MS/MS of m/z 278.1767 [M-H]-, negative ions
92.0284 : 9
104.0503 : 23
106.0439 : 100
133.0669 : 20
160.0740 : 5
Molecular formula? C16H25NO3. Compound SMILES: CC(C)COc1cccc(CNC(C(=O)O)C(C)C)c1. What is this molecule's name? 3-methyl-2-({[3-(2-methylpropoxy)phenyl]methyl}amino)butanoic acid. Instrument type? Bruker timsTOF Pro 2. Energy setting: 60 eV. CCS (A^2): 169.5.
